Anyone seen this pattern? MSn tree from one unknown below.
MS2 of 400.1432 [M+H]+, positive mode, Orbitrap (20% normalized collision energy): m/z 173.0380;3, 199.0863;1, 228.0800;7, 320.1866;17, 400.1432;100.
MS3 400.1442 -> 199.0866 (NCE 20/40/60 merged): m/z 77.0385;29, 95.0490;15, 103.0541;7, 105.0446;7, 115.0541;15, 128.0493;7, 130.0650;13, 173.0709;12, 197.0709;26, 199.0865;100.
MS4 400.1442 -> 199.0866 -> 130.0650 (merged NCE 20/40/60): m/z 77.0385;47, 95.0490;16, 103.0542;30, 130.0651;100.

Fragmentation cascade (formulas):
C19H22N5O3S+ -(C7H11N3O2S)-> C12H11N2O+
1. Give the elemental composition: C19H21N5O3S
2. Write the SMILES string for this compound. Cc1nn(C)c(C)c1S(=O)(=O)N1CC(n2nc(-c3ccccc3)ccc2=O)C1
